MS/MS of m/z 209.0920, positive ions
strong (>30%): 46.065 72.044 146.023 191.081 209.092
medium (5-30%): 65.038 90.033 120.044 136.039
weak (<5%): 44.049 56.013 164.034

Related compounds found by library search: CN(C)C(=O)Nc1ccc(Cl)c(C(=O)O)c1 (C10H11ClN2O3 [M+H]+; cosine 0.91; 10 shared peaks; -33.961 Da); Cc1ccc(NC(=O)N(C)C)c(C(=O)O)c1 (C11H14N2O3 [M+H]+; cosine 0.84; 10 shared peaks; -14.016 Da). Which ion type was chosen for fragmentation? [M+H]+. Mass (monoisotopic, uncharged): 208.0848. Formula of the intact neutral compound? C10H12N2O3. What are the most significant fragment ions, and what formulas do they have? 191.081 C10H11N2O2+; 146.023 C8H4NO2+; 120.044 C7H6NO+; 72.044 C3H6NO+; 46.065 C2H8N+. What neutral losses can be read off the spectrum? H2O (water) to 191.081. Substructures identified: carboxylic acid; urea; benzene ring. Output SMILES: CN(C)C(=O)Nc1cccc(C(=O)O)c1. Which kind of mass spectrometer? Orbitrap ID-X. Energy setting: merged NCE 20/30/60.
